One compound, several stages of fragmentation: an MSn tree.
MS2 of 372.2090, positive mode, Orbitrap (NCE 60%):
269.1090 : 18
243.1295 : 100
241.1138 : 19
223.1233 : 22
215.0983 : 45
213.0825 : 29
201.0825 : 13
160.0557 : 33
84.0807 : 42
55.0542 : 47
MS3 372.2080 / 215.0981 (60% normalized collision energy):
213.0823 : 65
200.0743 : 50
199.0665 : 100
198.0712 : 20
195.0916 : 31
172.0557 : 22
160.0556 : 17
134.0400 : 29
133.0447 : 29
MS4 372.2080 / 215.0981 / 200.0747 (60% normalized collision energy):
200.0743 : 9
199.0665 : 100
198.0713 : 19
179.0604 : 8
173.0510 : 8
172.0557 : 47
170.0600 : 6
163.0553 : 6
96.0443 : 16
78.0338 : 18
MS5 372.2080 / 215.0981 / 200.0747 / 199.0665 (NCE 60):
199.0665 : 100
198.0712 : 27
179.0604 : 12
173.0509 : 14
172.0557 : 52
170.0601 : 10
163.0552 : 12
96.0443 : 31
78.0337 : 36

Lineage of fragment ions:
C21H27FN3O2+, minus C8H15NO2 gives C13H12FN2+, minus CH3 gives C12H9FN2+, minus H gives C12H8FN2+
1. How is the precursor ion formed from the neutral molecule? [M+H]+
2. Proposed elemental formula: C21H26FN3O2
3. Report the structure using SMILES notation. COCc1cc(N2CCCC(C(=O)NCC3CC3)C2)c2cc(F)ccc2n1
